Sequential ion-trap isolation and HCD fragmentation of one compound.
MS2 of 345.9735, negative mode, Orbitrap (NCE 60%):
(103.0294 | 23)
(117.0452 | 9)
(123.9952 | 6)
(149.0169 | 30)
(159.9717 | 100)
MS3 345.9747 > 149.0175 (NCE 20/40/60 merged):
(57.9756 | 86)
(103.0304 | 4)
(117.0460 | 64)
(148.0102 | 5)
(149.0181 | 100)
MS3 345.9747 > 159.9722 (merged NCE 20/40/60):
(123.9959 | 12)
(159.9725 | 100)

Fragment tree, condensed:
C13H11Cl3N3S- -(C6H6Cl3N)-> C7H5N2S-
C13H11Cl3N3S- -(C7H7ClN2S)-> C6H4Cl2N-
Which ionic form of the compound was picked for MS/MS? [M+Cl]-. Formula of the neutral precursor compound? C13H11Cl2N3S. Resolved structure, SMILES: S=C(NCc1ccncc1)Nc1ccc(Cl)cc1Cl.
